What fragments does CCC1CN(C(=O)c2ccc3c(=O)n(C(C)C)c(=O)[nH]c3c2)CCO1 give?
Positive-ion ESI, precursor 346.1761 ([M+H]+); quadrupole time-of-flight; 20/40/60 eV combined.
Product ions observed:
strong (>30%): 161.0350 189.0307 231.0774 346.1767
medium (5-30%): 106.0291 118.0291 133.0403 275.1039
CCS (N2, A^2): 189.8
